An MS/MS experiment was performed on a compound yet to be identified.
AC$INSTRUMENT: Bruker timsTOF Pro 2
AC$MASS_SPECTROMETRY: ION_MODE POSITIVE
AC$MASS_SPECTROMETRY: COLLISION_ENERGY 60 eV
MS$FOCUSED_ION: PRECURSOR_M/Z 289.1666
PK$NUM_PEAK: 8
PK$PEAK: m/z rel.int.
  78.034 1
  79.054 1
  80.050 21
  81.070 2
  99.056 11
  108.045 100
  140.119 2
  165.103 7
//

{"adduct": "[M+H]+", "formula": "C15H20N4O2", "smiles": "Cc1nnc(CC2CCC(NC(=O)c3c[nH]cc3C)C2)o1"}
